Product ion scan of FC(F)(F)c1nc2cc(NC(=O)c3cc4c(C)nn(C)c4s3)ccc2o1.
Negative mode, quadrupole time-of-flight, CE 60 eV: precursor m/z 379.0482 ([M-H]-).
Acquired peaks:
136.0099 100 C6H4N2S-
151.0335 54 C7H7N2S-
94.9838 42
135.0018 10 C6H3N2S-
179.0062 6 C8HF2N2O-
119.0611 4 C7H7N2-
157.0038 3 C8HN2O2-
130.0169 3 C7H2N2O-
177.0102 3
